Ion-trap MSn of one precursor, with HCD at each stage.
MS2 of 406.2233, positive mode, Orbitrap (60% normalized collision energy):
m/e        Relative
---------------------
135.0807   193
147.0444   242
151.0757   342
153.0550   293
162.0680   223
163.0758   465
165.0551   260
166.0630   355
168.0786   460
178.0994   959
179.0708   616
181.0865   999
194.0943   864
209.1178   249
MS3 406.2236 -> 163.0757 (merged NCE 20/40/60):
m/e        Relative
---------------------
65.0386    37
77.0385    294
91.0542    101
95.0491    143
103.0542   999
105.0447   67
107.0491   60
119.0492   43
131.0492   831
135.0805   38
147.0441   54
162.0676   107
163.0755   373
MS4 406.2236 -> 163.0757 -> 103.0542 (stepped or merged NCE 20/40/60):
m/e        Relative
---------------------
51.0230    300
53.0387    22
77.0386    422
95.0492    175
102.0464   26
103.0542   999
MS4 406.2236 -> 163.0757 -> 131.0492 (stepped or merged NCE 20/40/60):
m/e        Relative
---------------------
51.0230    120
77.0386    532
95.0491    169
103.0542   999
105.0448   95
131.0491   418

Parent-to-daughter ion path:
C22H32NO6+ -(C12H21NO4)-> C10H11O2+ -(C2H4O2)-> C8H7+
C22H32NO6+ -(C12H21NO4)-> C10H11O2+ -(CH4O)-> C9H7O+
1. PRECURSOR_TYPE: [M+NH4]+
2. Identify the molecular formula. C22H28O6
3. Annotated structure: COc1cc(C=CCO)ccc1OC(C)Cc1cc(OC)c(OC)c(OC)c1
